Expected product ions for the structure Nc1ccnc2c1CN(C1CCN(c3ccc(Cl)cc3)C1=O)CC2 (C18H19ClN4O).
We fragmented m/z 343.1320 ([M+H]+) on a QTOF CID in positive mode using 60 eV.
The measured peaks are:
strong (>30%): 94.0655 [C6H8N+] 121.0765 [C7H9N2+]
medium (5-30%): 132.0687 [C8H8N2+] 133.0763 [C8H9N2+]
weak (<5%): 77.0386 [C6H5+] 93.0450 [C5H5N2+] 93.0575 [C6H7N+] 106.0659 [C7H8N+] 134.0734 135.0919 [C8H11N2+] 140.0268 [C7H7ClN+]
